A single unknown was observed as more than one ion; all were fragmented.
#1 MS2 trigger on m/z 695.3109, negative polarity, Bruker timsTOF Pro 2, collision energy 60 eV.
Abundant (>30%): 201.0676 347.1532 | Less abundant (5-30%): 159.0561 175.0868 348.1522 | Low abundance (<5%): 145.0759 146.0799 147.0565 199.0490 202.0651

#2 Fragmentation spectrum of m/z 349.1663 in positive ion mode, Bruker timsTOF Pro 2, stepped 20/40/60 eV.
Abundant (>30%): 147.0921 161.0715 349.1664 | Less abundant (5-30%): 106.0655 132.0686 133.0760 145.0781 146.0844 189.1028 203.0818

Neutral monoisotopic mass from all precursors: 348.1591 from 695.3109 as [2M-H]-; 348.1590 from 349.1663 as [M+H]+.
1. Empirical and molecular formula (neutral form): C20H20N4O2
2. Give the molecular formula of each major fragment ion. from the [M+H]+ precursor, 161.0715 C9H9N2O+; 147.0921 C9H11N2+; 146.0844 C9H10N2+; 132.0686 C8H8N2+; 106.0655 C7H8N+
3. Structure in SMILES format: O=c1[nH]c(C)c(CCC(=O)Nc2ccc3ccn(C)c3c2)c(C)c1C#N
